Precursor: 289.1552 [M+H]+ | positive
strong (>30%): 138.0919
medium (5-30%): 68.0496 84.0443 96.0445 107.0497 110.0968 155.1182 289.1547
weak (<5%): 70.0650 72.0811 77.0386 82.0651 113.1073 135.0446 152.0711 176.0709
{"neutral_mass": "288.1474", "formula": "C16H20N2O3", "fragments": "138.0919 C8H12NO+, 110.0968 C7H12N+, 107.0497 C7H7O+, 96.0445 C5H6NO+, 84.0443 C4H6NO+", "diagnostic_ions": "77.0386 = phenyl; 70.0650 = pyrrolinium (proline/pyrrolidine immonium)", "smiles": "CC1CC1N1CC(NC(=O)Cc2ccccc2O)CC1=O", "instrument": "Bruker timsTOF Pro 2", "collision_energy": "20/40/60 eV combined", "ccs": "167.9"}
